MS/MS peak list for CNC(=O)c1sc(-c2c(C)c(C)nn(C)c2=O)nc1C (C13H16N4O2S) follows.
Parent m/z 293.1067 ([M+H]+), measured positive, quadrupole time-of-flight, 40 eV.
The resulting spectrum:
{"mass": [70.995, 136.022, 138.038, 164.018, 164.083, 179.064, 207.059, 208.066, 234.070, 236.086, 262.065, 293.107], "height": [0.09, 0.06, 0.10, 0.08, 1.00, 0.06, 0.22, 0.12, 0.27, 0.63, 0.25, 0.21]}
Ion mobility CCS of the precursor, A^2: 164.0
